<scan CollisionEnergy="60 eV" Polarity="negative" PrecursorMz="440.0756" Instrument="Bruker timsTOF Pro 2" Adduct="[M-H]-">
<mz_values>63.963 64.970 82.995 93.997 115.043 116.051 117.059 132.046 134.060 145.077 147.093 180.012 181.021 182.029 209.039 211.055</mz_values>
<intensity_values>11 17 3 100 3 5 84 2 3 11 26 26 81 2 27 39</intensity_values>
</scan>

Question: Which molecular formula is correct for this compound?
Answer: C21H19N3O4S2
Question: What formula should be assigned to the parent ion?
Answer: C21H18N3O4S2-
Question: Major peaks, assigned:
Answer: 211.055 C9H11N2O2S-, 181.021 C8H7NO2S-, 180.012 C8H6NO2S-, 147.093 C9H11N2-, 145.077 C9H9N2-, 117.059 C8H7N-, 93.997 CH4NO2S-, 64.970 HO2S-
Question: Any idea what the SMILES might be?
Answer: c1ccc(C(=O)N2CCc3ccc(S(=O)(=O)NC)cc32)c(NC(=O)c2cccs2)c1
